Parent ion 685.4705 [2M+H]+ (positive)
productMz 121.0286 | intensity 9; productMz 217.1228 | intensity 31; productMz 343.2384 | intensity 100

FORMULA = C21H30N2O2
SMILES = O=C(c1ccc(OCC2CCCCC2)cc1)N1CCC2CCC(C1)N2
NAME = 3-[4-(cyclohexylmethoxy)benzoyl]-3,9-diazabicyclo[4.2.1]nonane
INSTRUMENT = Bruker timsTOF Pro 2
COLLISION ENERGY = stepped 20/40/60 eV
CCS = 285.3
